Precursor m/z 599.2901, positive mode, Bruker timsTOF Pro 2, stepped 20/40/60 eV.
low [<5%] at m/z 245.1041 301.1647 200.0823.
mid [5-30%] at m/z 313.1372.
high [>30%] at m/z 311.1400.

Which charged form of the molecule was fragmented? [2M+Na]+. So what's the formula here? C13H24N2O3S. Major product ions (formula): 311.1400 C13H24N2NaO3S+.
